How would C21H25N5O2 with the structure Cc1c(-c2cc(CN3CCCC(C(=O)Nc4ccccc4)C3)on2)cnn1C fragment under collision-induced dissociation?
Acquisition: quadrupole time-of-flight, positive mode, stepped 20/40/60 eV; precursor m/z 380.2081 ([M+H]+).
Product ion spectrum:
intense (above 30% of base peak): m/z 106.065; 174.092; 176.082; 217.134; 380.209
moderate (5-30%): m/z 84.081; 96.081; 112.076; 124.076; 148.086; 259.154; 287.150
Collision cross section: 203.9
